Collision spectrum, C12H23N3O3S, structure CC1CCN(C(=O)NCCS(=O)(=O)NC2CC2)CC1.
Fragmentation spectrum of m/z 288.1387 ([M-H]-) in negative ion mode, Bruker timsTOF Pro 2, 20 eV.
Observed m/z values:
m/z: 288.1387; Int: 100.0 (C12H22N3O3S-)
m/z: 233.0967; Int: 20.0 (C9H17N2O3S-)
m/z: 219.1166; Int: 2.4
m/z: 210.1615; Int: 7.9
m/z: 189.0343; Int: 25.4 (C6H9N2O3S-)
m/z: 167.1191; Int: 22.6 (C9H15N2O-)
m/z: 146.0280; Int: 3.5 (C5H8NO2S-)
m/z: 141.1034; Int: 5.4 (C7H13N2O-)
m/z: 134.0283; Int: 27.3 (C4H8NO2S-)
m/z: 120.0126; Int: 20.3 (C3H6NO2S-)
m/z: 78.9860; Int: 7.9 (CH3O2S-)
